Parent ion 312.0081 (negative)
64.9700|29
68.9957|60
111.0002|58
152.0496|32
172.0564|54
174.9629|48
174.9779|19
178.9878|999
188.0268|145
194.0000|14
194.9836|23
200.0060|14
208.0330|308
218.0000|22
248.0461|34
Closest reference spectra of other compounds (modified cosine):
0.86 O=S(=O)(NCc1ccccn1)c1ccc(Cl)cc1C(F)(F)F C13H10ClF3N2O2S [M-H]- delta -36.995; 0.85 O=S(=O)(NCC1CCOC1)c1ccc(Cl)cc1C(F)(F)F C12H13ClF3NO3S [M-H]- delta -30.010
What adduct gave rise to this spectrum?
[M-H]-
Anyone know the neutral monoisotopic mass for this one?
313.0151
Which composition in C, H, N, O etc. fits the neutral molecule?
C11H11ClF3NO2S
Formula, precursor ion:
C11H10ClF3NO2S-
Which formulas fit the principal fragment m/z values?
178.9878 C7H3ClF3-, 174.9629 C6H4ClO2S-, 111.0002 C6H4Cl-, 68.9957 CF3-
Candidate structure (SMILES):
O=S(=O)(NCC1CC1)c1ccc(Cl)cc1C(F)(F)F
MS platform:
Bruker timsTOF Pro 2
Collision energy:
40 eV
Collision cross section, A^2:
159.0
